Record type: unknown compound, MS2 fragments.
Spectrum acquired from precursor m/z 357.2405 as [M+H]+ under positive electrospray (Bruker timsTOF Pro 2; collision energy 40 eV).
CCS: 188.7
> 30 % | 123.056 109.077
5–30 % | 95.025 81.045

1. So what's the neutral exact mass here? 356.2325
2. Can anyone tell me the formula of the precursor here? C19H29N6O+
3. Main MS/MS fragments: 123.056 C6H7N2O+, 109.077 C6H9N2+, 95.025 C4H3N2O+, 81.045 C4H5N2+
4. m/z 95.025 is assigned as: C4H3N2O+
5. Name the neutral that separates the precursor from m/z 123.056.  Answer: C13H22N4
6. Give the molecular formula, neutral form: C19H28N6O
7. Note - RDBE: 9
8. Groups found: amide, secondary amine, piperidine, imidazole, pyrazole
9. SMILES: C1(N(Cc2nccn2CC)C(=O)c2cnn(CC)c2)CC12CCNCC2
